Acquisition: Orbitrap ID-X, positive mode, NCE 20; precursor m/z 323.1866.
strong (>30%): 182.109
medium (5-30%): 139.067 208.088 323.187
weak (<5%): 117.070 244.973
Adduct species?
[M+H]+
Neutral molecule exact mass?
322.1805
Give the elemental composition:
C16H23FN4O2
From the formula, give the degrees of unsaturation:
7
Compound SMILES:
CC1(CNC(=O)N2CCN(c3ncccc3F)CC2)CCOC1
